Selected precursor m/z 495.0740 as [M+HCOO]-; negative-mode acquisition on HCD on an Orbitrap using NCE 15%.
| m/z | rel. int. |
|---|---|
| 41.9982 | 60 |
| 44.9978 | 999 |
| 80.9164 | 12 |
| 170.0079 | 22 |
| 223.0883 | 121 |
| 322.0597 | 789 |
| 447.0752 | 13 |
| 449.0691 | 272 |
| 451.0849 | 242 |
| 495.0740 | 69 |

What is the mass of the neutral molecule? 450.0774. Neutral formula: C20H14F4N4O2S. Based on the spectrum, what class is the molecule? Imidazolidines. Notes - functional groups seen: amide, lactam, aniline nitrogen, nitrile, benzene ring, trifluoromethyl, aryl fluoride. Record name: N-desmethyl enzalutamide. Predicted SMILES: CC1(C)C(=O)N(c2ccc(C#N)c(C(F)(F)F)c2)C(=S)N1c1ccc(C(N)=O)c(F)c1.
